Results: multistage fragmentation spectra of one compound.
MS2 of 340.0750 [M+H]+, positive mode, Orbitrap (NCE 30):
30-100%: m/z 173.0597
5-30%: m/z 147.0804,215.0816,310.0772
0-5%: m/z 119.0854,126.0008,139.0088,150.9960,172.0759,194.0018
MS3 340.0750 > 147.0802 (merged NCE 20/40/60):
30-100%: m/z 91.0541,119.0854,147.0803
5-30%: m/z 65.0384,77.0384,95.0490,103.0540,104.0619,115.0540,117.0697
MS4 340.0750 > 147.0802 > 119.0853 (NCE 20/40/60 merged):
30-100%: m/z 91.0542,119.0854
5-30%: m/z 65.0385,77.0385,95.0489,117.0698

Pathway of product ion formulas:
C17H14N3O3S+ -(C7H3N3O2S)-> C10H11O+ -(CO)-> C9H11+
formula: C17H13N3O3S
smiles: Cc1ccc2c(C)c(C(=O)Nc3nonc3-c3cccs3)oc2c1
